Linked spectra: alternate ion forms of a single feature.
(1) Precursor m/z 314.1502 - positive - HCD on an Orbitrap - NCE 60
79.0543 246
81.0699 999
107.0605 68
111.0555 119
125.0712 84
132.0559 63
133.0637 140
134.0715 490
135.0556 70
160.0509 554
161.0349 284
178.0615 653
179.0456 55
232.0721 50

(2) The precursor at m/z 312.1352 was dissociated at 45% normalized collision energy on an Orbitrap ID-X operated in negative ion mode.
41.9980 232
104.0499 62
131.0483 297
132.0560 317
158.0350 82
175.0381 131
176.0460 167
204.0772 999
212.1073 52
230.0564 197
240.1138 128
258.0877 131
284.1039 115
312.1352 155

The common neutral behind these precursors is 313.1429 from 314.1502 as [M+H]+; 313.1425 from 312.1352 as [M-H]-.
1. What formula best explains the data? C17H19N3O3
2. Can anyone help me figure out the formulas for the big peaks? from the [M-H]- precursor, 230.0564 C11H8N3O3-, 204.0772 C10H10N3O2-, 132.0560 C7H6N3-, 131.0483 C7H5N3-, 41.9980 CNO-
3. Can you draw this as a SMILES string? C1=CCC(C(=O)Nc2ccn3ncc(C(=O)OCC)c3c2)CC1
